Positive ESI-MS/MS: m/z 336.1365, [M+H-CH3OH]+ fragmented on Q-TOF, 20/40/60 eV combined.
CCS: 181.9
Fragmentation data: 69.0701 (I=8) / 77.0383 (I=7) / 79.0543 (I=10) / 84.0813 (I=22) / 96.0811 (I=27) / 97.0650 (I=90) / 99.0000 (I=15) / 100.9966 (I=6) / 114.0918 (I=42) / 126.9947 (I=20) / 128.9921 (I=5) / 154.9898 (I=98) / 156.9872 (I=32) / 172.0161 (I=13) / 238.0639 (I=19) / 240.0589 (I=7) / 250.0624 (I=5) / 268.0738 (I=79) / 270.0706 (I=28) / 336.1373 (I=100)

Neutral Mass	367.1550
Precursor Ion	C18H23ClNO3+
Fragments	268.0738 C13H15ClNO3+, 154.9898 C7H4ClO2+, 114.0918 C6H12NO+, 97.0650 C6H9O+, 96.0811 C6H10N+
Formula	C19H26ClNO4
Rdbe	7
Groups	amide; methoxy; benzene ring; aryl chloride
Smiles	COC1(CNC(=O)c2cc(Cl)ccc2OC2CCCC2)CCOCC1
Name	5-chloro-2-(cyclopentyloxy)-N-[(4-methoxyoxan-4-yl)methyl]benzamide
